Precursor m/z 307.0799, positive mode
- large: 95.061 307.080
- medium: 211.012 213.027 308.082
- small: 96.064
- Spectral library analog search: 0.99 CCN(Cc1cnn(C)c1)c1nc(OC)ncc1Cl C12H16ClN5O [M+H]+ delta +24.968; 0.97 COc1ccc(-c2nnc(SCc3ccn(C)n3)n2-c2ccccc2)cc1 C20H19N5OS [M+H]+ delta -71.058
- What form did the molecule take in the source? [M+H]+
- Formula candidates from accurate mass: C12H14N6S2 (+1.6 ppm), C11H11ClN8O (-5.9 ppm), C12H15FO8 (-8.1 ppm); 67 CHNOPSFCl formulas within 10 ppm
- Give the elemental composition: C12H14N6S2
- Any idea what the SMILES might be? CSc1nc2ncnc(N(C)Cc3cnn(C)c3)c2s1
- MS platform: Bruker timsTOF Pro 2
- CE: 20/40/60 eV combined
- Collision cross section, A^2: 168.9
